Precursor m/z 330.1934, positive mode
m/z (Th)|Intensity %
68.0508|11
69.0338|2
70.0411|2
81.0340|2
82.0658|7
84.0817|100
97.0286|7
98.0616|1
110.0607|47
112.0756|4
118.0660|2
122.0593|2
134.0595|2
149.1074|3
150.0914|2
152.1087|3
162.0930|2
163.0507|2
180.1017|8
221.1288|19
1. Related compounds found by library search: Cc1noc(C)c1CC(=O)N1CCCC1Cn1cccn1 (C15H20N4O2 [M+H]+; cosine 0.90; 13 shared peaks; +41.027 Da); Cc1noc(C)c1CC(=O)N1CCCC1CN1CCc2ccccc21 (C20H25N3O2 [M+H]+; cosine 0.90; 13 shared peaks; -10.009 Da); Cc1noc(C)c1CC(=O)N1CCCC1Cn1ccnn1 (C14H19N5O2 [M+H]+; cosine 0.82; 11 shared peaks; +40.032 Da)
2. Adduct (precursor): [M+H]+
3. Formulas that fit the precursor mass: C17H23N5O2 (+2.9 ppm), C14H27N5O2S (-7.4 ppm), C14H29F2NO3S (+7.6 ppm); 25 CHNOPSFCl formulas within 10 ppm
4. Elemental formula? C17H23N5O2
5. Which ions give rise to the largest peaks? 221.1288 C12H17N2O2+; 110.0607 C6H8NO+; 84.0817 C5H10N+
6. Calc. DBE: 9
7. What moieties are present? amide; pyrrolidine
8. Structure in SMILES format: Cc1noc(C)c1CC(=O)N1CCCC1Cn1cc(C2CC2)nn1
9. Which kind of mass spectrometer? Bruker timsTOF Pro 2
10. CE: 60 eV
11. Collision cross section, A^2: 167.6
